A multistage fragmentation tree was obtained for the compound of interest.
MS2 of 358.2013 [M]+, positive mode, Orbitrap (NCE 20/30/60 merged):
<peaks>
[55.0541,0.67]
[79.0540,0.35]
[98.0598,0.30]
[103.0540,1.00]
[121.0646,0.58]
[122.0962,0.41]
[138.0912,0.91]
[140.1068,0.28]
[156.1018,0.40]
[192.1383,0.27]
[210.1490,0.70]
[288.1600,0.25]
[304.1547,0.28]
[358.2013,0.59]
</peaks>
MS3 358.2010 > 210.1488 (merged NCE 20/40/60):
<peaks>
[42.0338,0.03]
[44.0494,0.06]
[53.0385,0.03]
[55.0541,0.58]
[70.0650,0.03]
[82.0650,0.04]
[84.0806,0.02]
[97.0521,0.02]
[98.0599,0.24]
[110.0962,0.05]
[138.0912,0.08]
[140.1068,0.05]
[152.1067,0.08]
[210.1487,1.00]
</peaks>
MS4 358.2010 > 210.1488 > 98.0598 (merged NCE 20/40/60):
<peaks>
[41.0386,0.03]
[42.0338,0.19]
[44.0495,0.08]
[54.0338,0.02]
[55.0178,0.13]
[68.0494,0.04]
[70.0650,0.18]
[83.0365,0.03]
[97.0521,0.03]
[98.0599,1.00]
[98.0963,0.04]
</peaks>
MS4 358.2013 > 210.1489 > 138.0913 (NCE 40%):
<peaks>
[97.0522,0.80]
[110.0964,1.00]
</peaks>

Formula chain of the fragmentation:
C21H28NO4+ -(C9H8O2)-> C12H20NO2+ -(C7H12O)-> C5H8NO+
C21H28NO4+ -(C9H8O2)-> C12H20NO2+ -(C4H8O)-> C8H12NO+
FORMULA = C21H28NO4+
SMILES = C[N+]1(CC2CC2)C2CC(OC(=O)C(CO)c3ccccc3)CC1C1OC12
NAME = cimetropium
